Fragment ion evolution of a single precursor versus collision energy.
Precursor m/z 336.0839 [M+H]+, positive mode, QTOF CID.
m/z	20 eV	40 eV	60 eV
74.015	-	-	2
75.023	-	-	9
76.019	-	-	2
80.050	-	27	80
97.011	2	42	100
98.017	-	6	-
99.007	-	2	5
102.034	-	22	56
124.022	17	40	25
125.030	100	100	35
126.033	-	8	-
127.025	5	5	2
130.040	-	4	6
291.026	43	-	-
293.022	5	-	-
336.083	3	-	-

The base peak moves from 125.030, C6H7NS+, at the lowest energy to 97.011, C5H5S+, at the highest.
Question: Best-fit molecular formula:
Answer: C15H17N3O2S2
Question: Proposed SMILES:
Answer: CN(C)C(CNS(=O)(=O)c1ccc(C#N)cc1)c1cccs1
